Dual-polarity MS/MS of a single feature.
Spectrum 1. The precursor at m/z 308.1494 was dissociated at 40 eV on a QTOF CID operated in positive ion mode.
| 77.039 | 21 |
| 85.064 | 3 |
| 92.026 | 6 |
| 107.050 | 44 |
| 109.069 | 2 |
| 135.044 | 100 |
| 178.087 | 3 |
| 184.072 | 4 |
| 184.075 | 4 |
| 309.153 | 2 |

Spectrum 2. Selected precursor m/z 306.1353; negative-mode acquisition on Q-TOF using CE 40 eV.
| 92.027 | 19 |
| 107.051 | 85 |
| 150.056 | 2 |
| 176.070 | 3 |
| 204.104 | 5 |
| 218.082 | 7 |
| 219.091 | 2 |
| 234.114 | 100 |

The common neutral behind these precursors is 307.1421 from 308.1494 as [M+H]+, 307.1426 from 306.1353 as [M-H]-.
1. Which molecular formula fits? C16H21NO5
2. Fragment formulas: from the [M-H]- precursor, 234.114 C13H16NO3-; 218.082 C12H12NO3-; 204.104 C12H14NO2-; 107.051 C7H7O-; 92.027 C6H4O-
3. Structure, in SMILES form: COc1cccc(C(=O)N(CCC(=O)O)C2CCOCC2)c1
